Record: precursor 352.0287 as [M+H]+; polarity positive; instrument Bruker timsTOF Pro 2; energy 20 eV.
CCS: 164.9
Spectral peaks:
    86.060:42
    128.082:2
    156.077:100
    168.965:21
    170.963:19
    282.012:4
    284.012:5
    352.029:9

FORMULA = C14H14BrN3O3
SMILES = O=C(Cc1ccccc1Br)N1CCOCC1c1ncon1
